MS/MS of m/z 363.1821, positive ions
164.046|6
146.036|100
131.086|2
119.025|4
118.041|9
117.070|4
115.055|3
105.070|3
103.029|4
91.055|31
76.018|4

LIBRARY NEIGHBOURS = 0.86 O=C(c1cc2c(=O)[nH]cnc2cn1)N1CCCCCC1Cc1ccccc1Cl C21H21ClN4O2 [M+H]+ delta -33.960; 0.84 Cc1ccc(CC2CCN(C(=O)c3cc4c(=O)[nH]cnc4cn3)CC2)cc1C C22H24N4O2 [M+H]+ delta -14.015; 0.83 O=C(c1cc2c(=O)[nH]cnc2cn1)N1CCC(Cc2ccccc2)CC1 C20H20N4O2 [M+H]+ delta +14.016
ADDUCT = [M+H]+
FORMULA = C21H22N4O2
FRAGMENTS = 146.036 C7H4N3O+; 118.041 C6H4N3+; 117.070 C9H9+; 91.055 C7H7+
GROUPS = amide, benzene ring, pyridine, pyrimidine
SMILES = O=C(NCC1CCC(c2ccccc2)CC1)c1cc2c(=O)[nH]cnc2cn1
INSTRUMENT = Bruker timsTOF Pro 2
COLLISION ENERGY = 60 eV
CCS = 201.5
